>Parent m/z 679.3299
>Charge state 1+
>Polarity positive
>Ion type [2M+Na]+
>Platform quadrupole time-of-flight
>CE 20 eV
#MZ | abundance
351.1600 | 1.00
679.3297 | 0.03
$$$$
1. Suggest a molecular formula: C18H21FN4O
